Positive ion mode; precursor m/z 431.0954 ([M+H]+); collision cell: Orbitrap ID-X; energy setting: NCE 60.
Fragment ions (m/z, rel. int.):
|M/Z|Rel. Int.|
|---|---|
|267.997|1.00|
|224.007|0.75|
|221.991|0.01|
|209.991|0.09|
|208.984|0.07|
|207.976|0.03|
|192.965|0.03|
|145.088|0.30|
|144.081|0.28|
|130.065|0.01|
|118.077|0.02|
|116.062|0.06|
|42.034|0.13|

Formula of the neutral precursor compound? C21H23BrN2O3. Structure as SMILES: COC(=O)N1CCc2ccc(Br)cc2C1C(=O)Nc1c(C)cc(C)cc1C.
